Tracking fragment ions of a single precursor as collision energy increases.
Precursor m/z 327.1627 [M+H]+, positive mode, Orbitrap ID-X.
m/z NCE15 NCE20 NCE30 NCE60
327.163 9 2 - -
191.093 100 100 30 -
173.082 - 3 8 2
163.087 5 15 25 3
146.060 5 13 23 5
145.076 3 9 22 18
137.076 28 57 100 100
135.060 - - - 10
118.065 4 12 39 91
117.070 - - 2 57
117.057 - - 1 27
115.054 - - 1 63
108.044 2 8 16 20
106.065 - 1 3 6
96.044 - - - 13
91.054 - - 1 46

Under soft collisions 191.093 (C9H11N4O+) leads; under hard collisions 137.076 (C9H10F+) leads.
Fragments: 191.093 C9H11N4O+; 137.076 C9H10F+; 135.060 C9H8F+; 117.070 C9H9+; 115.054 C9H7+; 108.044 C6H6NO+; 91.054 C7H7+
Formula: C18H19FN4O
Smiles: n1(C(C)c2ccc(F)cc2C)cc(CC(O)c2ccccn2)nn1
